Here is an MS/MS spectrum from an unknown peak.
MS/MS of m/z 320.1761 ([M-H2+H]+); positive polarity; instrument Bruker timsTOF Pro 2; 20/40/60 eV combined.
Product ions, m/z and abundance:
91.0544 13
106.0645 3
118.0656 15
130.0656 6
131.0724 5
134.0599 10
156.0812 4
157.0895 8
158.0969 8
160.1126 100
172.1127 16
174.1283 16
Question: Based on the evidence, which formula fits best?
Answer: C20H23N3O
Question: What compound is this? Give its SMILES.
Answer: NC(=O)c1cccc(CN2Cc3ccccc3N3CCCC3C2)c1
